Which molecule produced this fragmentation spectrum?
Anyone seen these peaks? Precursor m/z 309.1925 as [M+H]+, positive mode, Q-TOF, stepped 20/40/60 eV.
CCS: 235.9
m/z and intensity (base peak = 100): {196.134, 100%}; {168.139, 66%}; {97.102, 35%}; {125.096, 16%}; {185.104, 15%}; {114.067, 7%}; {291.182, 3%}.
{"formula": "C15H24N4O3", "groups": "amide", "smiles": "Cc1nc(CNC(=O)C(C)NC(=O)CC2CCCCC2)no1", "name": "2-(2-cyclohexylacetamido)-N-[(5-methyl-1,2,4-oxadiazol-3-yl)methyl]propanamide"}
